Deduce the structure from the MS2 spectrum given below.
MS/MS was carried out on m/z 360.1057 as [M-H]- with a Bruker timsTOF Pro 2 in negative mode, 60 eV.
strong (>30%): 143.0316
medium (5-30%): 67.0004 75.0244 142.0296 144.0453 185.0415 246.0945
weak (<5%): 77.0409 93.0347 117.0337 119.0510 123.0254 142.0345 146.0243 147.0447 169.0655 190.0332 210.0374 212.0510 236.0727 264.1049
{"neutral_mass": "361.1126", "precursor_ion": "C19H16F2NO4-", "fragments": "246.0945 C11H14F2NO3-; 143.0316 C7H5F2O-; 75.0244 C6H3-", "formula": "C19H17F2NO4", "rdbe": "11", "groups": "carboxylic acid; amide; benzene ring; pyrrolidine", "smiles": "FC(F)Oc1ccc(C(=O)N2C(C(=O)O)CCC2c2ccccc2)cc1"}
